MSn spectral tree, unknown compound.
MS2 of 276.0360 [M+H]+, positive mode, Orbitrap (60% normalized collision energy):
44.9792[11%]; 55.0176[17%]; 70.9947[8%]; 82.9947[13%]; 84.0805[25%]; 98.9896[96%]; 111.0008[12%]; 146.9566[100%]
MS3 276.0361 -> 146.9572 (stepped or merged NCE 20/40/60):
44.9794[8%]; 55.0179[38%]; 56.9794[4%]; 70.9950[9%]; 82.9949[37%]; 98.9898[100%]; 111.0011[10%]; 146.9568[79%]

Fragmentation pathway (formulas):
C10H14NO4S2+ -(C6H11NO2)-> C4H3O2S2+
Q: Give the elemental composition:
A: C10H13NO4S2
Q: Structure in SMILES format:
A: O=C(O)C1CCCCN1S(=O)(=O)c1cccs1
Q: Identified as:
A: 1-(thiophene-2-sulfonyl)piperidine-2-carboxylic acid
